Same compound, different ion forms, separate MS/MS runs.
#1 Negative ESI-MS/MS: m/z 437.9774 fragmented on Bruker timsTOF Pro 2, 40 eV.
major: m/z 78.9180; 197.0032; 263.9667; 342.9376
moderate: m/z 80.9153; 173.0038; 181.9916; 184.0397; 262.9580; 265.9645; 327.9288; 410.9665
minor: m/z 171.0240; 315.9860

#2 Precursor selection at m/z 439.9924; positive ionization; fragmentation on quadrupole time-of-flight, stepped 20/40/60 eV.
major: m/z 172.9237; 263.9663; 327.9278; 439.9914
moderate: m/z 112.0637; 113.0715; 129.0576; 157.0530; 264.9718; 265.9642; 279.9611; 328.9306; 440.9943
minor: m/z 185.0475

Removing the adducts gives 438.9847 from 437.9774 as [M-H]-, 438.9851 from 439.9924 as [M+H]+.
From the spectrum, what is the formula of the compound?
C16H14BrN3O5S
Main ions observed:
from the [M-H]- precursor, 327.9288 C11H7BrNO4S-; 263.9667 C11H7BrNO2-; 197.0032 C7H5N2O3S-; 173.0038 C5H5N2O3S-; 78.9180 Br-
Proposed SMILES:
Cc1noc(NS(=O)(=O)c2ccc(NC(=O)c3ccc(Br)o3)cc2)c1C
Name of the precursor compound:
5-bromo-N-{4-[(3,4-dimethyl-1,2-oxazol-5-yl)sulfamoyl]phenyl}furan-2-carboxamide
